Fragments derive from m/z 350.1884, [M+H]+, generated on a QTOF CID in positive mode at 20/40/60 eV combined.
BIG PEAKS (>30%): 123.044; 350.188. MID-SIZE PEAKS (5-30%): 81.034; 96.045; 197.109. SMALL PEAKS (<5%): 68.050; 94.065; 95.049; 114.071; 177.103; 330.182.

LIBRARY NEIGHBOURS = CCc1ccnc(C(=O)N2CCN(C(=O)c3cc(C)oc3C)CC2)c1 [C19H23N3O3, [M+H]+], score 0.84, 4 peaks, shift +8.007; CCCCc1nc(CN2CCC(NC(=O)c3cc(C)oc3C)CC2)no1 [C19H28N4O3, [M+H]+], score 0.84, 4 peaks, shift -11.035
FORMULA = C18H24FN3O3
RDBE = 8
SMILES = C1C(F)CN(Cc2cc(C)no2)C1CN(C)C(=O)c1cc(C)oc1C
